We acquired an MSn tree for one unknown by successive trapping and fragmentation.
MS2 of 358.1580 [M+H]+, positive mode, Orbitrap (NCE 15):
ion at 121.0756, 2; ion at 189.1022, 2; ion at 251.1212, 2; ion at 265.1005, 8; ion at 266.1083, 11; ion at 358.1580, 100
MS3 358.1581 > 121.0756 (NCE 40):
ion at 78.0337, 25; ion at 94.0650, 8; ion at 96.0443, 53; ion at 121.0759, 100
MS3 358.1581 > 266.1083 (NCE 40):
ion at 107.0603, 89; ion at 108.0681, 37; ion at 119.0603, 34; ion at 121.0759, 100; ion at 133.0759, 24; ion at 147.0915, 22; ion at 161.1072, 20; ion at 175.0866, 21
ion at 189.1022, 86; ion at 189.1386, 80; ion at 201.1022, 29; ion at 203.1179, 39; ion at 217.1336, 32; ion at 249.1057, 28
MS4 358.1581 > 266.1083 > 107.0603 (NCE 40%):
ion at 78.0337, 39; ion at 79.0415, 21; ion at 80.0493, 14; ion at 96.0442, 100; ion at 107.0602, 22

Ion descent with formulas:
C19H24N3O2S+ -(C12H15NO2S)-> C7H9N2+
C19H24N3O2S+ -(C6H6N)-> C13H18N2O2S+ -(C7H11O2S)-> C6H7N2+
Q: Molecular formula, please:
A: C19H23N3O2S
Q: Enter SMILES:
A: O=S1(=Nc2ccccc2)CCC2(CC1)CN(c1ccccn1)CCO2
